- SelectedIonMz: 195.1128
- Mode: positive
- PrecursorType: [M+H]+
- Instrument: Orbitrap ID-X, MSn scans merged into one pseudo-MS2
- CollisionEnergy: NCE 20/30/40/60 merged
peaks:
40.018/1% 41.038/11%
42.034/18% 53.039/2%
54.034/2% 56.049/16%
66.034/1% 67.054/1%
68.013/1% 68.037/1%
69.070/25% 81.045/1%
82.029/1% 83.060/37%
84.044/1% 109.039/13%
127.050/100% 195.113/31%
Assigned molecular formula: C10H14N2O2. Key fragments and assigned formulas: 127.050 C5H7N2O2+, 83.060 C4H7N2+, 69.070 C5H9+. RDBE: 5. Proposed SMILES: Cc1c(C(=O)O)cnn1C1CCCC1. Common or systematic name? 1-cyclopentyl-5-methyl-1H-pyrazole-4-carboxylic acid.
